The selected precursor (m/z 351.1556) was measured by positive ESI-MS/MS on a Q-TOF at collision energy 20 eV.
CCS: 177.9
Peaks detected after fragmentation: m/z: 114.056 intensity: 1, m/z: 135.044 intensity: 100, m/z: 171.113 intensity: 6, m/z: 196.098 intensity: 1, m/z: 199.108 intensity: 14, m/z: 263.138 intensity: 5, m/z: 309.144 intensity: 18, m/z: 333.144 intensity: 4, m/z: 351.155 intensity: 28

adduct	[M+H]+
neutral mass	350.1478
candidate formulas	C17H22N2O6 (+1.5 ppm), C16H17F3N6 (+4.7 ppm), C14H26N2O6S (-8.1 ppm); 73 CHNOPSFCl formulas within 10 ppm
formula	C17H22N2O6
diagnostic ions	135.044 = methylenedioxybenzyl or methoxybenzoyl
smiles	COc1ccccc1C(=O)N1CCOC(CN(CC(=O)O)C(C)=O)C1
name	2-(N-{[4-(2-methoxybenzoyl)morpholin-2-yl]methyl}acetamido)acetic acid
